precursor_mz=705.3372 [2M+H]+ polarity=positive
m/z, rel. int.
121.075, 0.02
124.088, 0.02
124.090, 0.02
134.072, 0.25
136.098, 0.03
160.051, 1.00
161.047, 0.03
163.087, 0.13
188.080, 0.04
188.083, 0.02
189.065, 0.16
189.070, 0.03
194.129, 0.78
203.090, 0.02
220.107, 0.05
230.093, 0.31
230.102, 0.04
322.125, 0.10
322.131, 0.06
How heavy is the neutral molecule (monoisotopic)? 352.1648. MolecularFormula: C18H20N6O2. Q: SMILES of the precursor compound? CN1C(=O)CCC(C(=O)Nc2nc3ccccc3[nH]2)C1c1ccnn1C. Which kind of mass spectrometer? Bruker timsTOF Pro 2. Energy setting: 60 eV. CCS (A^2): 266.6.
